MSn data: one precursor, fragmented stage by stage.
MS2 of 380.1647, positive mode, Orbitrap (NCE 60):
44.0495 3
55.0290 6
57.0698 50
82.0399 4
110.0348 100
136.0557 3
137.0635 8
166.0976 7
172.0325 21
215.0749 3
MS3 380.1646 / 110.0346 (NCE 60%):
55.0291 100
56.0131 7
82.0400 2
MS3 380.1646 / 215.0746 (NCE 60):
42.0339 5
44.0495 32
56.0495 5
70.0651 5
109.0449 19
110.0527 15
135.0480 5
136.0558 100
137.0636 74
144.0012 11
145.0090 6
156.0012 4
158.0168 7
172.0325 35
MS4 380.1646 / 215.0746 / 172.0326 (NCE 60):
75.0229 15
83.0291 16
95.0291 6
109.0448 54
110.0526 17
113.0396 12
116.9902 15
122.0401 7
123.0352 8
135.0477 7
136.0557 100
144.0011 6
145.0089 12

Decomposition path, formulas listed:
C18H24ClFN5O+, minus C14H20ClFN2 gives C4H4N3O+
C18H24ClFN5O+, minus C8H11N3O gives C10H13ClFN2+, minus C2H5N gives C8H8ClFN+
1. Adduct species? [M+H]+
2. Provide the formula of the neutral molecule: C18H23ClFN5O
3. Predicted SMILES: CC(C)Cn1cc(NC(=O)N2CCN(c3ccc(F)cc3Cl)CC2)cn1
